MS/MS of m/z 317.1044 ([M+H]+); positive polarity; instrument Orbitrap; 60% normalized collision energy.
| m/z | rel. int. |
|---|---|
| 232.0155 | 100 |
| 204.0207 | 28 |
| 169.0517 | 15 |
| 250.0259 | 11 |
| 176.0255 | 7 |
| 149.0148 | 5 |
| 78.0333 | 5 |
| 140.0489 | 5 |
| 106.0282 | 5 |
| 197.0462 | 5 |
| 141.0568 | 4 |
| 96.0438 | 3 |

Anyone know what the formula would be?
C17H17ClN2O2
Compound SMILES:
O=C(c1cccnc1Oc1ccccc1Cl)N1CCCCC1
